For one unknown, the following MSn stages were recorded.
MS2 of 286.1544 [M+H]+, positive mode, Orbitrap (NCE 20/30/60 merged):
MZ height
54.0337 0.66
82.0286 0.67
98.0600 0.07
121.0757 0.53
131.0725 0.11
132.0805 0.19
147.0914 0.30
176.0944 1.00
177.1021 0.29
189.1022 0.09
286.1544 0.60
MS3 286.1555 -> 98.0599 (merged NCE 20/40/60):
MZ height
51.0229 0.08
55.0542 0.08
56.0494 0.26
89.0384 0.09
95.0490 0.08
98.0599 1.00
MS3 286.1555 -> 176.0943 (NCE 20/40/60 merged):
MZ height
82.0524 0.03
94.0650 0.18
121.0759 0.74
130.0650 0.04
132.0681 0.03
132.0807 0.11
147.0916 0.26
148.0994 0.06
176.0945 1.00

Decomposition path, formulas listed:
C16H20N3O2+ -(C11H12N2O)-> C5H8NO+
C16H20N3O2+ -(C6H8NO)-> C10H12N2O+
1. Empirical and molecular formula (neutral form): C16H19N3O2
2. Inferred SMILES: CCc1nocc1CNc1ccc2c(c1)CCCC(=O)N2
